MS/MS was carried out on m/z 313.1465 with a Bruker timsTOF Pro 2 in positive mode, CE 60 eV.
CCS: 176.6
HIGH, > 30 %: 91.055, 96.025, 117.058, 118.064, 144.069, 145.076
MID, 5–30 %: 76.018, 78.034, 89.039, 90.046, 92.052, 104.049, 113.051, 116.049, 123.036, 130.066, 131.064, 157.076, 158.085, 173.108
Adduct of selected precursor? [M+H]+
Which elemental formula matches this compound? C17H17FN4O
Can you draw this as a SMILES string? O=C1CC(Nc2ncccc2F)C(c2cccnc2)N1C1CC1
